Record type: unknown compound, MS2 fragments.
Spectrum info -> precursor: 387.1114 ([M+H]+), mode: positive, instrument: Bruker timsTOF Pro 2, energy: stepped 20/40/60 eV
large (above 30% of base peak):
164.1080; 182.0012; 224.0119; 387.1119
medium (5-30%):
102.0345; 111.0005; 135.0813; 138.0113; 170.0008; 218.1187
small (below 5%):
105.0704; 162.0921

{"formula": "C20H19ClN2O4", "smiles": "COc1cccc2c1CCN(C(=O)CCn1c(=O)oc3cc(Cl)ccc31)C2"}
